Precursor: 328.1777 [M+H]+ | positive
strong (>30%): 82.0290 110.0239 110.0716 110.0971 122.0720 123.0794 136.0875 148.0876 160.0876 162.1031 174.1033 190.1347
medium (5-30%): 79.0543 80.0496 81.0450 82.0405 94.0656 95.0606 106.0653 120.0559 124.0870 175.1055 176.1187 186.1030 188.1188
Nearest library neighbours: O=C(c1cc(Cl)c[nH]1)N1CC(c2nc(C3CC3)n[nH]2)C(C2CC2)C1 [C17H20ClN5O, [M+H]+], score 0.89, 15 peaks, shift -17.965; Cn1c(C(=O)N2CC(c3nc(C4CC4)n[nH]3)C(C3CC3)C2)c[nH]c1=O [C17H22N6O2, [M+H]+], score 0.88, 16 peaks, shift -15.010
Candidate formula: C17H21N5O2
Best-matching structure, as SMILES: C1(c2n[nH]c(C3CN(C(=O)Cc4ccon4)CC3C3CC3)n2)CC1
Instrument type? Bruker timsTOF Pro 2
CE: 60 eV
Collision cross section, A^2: 173.0
